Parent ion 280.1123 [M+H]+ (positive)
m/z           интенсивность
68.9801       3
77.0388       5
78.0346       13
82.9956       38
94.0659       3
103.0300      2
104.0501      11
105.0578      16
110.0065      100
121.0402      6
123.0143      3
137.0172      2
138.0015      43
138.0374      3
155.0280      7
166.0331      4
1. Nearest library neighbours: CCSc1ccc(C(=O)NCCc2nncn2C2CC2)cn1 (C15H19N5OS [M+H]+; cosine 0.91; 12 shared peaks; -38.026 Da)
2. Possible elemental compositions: C11H11F2N7 (+2.2 ppm), C13H17N3O2S (+3.1 ppm), C12H19ClFNO3 (+4.6 ppm), C8H18ClN7S (+6.2 ppm); 25 CHNOPSFCl formulas within 10 ppm
3. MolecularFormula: C13H17N3O2S
4. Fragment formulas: 166.0331 C8H8NOS+; 155.0280 C6H7N2OS+; 138.0015 C6H4NOS+; 121.0402 C6H5N2O+; 110.0065 C5H4NS+; 78.0346 C5H4N+
5. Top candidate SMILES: CCSc1ccc(C(=O)NC2CCC(=O)NC2)cn1
6. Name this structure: 6-(ethylsulfanyl)-N-(6-oxopiperidin-3-yl)pyridine-3-carboxamide
7. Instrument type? Bruker timsTOF Pro 2
8. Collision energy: 60 eV
9. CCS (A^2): 170.3
